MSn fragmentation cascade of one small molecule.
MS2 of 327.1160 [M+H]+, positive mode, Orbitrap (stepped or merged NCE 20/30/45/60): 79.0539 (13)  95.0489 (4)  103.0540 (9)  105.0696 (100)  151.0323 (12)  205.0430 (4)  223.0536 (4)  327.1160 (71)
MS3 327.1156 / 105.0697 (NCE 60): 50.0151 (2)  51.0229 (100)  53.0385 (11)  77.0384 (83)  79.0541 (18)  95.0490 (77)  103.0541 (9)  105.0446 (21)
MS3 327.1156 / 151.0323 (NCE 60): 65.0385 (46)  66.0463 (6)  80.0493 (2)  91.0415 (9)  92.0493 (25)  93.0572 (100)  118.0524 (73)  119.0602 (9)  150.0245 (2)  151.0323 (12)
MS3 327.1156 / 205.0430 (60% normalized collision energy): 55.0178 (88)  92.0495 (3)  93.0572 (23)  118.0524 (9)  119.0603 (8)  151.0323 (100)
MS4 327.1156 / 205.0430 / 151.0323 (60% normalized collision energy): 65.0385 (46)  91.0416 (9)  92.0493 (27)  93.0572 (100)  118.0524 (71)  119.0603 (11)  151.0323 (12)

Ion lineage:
C18H19N2O2S+, minus C10H10N2O2S gives C8H9+
C18H19N2O2S+, minus C11H12O2 gives C7H7N2S+
C18H19N2O2S+, minus C8H10O gives C10H9N2OS+, minus C3H2O gives C7H7N2S+
Q: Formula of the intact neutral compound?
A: C18H18N2O2S
Q: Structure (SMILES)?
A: O=C(O)CCn1c(SCCc2ccccc2)nc2ccccc21
Q: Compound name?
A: 3-(2-[(2-Phenylethyl)thio]-1H-benzimidazol-1-yl)propanoic acid
